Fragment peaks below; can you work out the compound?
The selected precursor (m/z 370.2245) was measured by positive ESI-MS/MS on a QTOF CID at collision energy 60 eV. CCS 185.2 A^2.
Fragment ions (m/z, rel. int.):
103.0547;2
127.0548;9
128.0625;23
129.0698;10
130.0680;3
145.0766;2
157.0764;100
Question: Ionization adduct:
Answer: [M+H]+
Question: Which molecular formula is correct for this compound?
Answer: C20H27N5O2
Question: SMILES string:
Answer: O=C(CCNC(=O)NC1CCCCC1)NCc1ccc(-c2ccn[nH]2)cc1
Question: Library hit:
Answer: 3-[(cyclohexylcarbamoyl)amino]-N-{[4-(1H-pyrazol-5-yl)phenyl]methyl}propanamide
